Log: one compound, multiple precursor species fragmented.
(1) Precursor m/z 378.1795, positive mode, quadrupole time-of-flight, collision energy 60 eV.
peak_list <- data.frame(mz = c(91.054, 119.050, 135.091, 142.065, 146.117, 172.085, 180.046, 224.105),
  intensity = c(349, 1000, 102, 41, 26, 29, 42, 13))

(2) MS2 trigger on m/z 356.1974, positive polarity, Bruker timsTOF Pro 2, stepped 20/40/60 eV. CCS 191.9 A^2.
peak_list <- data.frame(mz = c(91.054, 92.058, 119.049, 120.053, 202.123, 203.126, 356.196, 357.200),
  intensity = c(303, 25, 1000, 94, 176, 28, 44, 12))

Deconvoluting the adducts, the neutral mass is 355.1903 from 378.1795 as [M+Na]+, 355.1901 from 356.1974 as [M+H]+.
{"formula": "C20H25N3O3", "fragments": "from the [M+H]+ precursor, 202.123 C13H16NO+, 119.049 C8H7O+, 91.054 C7H7+", "smiles": "Cc1ccc(C(=O)N2CCCCC2c2nnc(C3CCOCC3)o2)cc1"}
